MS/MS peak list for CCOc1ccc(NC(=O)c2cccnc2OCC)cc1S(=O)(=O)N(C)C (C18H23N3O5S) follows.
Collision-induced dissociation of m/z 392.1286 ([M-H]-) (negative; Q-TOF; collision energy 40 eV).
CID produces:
mz 107.036 y 15, mz 107.039 y 24 assignment C6H5NO-, mz 134.024 y 50 assignment C7H4NO2-, mz 169.991 y 47, mz 214.041 y 62, mz 228.053 y 46, mz 241.028 y 100 assignment C9H9N2O4S-, mz 256.085 y 96
Collision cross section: 196.9
